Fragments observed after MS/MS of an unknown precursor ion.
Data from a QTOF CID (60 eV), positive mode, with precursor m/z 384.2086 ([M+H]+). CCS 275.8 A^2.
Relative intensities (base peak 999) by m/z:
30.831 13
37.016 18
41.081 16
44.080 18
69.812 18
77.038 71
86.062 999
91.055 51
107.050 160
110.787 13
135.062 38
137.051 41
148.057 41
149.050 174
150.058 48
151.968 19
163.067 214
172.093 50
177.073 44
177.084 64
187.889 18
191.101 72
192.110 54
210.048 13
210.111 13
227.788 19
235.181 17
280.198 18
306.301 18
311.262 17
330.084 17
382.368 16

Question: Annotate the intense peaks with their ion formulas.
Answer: 191.101 C11H12FN2+; 163.067 C9H8FN2+; 149.050 C8H6FN2+; 107.050 C7H7O+; 86.062 C4H8NO+
Question: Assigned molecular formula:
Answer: C22H26FN3O2
Question: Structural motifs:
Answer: amide; aniline nitrogen; benzene ring; aryl fluoride
Question: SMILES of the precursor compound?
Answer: c1(F)ccc2c(c1)N(Cc1ccc(OCC(=O)NCC)cc1)CCN2C1CC1
